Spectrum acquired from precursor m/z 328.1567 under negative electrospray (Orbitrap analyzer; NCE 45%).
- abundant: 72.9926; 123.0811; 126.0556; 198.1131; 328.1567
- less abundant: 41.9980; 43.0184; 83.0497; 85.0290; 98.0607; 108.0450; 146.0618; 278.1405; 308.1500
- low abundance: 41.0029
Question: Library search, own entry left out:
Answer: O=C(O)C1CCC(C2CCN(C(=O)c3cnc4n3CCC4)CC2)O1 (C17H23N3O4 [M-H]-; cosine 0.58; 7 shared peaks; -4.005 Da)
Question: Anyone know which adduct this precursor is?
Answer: [M-H]-
Question: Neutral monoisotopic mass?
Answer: 329.1639
Question: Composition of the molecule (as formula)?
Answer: C16H24FNO5
Question: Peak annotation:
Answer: 126.0556 C6H8NO2-; 123.0811 C8H11O-; 72.9926 C2HO3-
Question: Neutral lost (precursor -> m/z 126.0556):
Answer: C10H15FO3
Question: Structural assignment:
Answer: O=C(O)C1CCC(C2CCN(C(=O)C3(F)CCOCC3)CC2)O1
